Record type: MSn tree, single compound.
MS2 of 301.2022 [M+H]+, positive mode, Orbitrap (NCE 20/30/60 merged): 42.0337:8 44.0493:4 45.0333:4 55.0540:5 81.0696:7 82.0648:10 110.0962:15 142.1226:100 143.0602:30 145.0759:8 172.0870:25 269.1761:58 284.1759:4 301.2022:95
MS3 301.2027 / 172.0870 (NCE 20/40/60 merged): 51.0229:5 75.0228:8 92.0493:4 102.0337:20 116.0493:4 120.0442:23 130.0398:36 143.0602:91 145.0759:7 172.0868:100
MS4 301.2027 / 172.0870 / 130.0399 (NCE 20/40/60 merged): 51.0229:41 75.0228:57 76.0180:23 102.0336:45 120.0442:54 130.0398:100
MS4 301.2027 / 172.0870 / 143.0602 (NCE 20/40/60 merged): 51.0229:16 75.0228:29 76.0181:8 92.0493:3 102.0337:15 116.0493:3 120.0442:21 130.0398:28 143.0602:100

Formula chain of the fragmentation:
C17H25N4O+, minus C7H15NO gives C10H10N3+, minus C3H6 gives C7H4N3+
C17H25N4O+, minus C7H15NO gives C10H10N3+, minus CH3N gives C9H7N2+
Formula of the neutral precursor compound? C17H24N4O. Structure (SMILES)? c1(NCC2(COC)CCNCC2)nc2ccccc2nc1C.
